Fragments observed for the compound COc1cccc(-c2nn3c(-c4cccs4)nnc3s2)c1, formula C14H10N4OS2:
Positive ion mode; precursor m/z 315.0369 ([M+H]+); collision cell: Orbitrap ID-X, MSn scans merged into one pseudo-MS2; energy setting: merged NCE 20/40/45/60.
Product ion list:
strong (>30%): 95.049 [C6H7O+] 110.006 315.037 [C14H11N4OS2+]
medium (5-30%): 52.031 65.038 [C5H5+] 108.003 147.055 148.063 151.021
weak (<5%): 41.039 51.023 52.018 68.979 77.038 [C6H5+] 78.034 91.042 118.052 119.060 135.998
